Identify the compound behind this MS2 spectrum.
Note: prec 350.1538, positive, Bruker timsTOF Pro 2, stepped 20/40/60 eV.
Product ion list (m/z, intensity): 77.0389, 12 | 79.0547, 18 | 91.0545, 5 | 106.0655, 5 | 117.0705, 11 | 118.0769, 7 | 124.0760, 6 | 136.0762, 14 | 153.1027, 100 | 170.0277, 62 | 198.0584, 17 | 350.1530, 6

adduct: [M+H]+
formula: C17H23N3O3S
groups: secondary amine; sulfonamide; benzene ring
name: 3-(1-{[(4,5,6,7-tetrahydro-1,2-benzoxazol-3-yl)methyl]amino}propyl)benzene-1-sulfonamide
smiles: CCC(NCc1noc2c1CCCC2)c1cccc(S(N)(=O)=O)c1
